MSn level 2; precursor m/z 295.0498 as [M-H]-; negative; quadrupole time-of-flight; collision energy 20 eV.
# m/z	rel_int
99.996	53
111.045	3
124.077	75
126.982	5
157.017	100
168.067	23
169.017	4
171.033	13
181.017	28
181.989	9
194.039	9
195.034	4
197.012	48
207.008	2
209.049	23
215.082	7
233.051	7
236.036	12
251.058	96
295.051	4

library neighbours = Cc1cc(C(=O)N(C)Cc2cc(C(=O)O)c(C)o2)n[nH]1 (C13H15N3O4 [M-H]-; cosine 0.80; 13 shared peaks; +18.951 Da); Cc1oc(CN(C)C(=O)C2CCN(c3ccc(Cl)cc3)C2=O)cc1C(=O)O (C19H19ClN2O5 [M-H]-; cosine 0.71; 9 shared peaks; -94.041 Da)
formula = C13H13ClN2O4
smiles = Cc1oc(CN(C)C(=O)c2cc(Cl)c[nH]2)cc1C(=O)O
